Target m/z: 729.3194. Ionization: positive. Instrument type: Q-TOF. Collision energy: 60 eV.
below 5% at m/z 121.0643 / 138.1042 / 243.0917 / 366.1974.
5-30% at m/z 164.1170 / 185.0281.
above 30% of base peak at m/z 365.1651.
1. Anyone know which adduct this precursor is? [2M+H]+
2. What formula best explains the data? C17H24N4O3S
3. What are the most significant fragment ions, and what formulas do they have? 164.1170 C9H14N3+, 121.0643 C8H9O+
4. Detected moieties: sulfonamide; benzene ring
5. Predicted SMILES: c1(S(=O)(=O)NC2CCc3nnc(C(C)C)n3C2)ccc(OCC)cc1
